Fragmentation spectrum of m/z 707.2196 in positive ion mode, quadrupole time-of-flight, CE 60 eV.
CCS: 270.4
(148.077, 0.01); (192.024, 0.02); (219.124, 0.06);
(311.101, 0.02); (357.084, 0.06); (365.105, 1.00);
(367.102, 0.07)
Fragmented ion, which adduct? [2M+Na]+. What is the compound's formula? C17H18N4O2S. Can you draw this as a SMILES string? COC(CNC(=O)c1csc(-c2cnn(C)c2)n1)c1ccccc1. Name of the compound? N-(2-methoxy-2-phenylethyl)-2-(1-methyl-1H-pyrazol-4-yl)-1,3-thiazole-4-carboxamide.
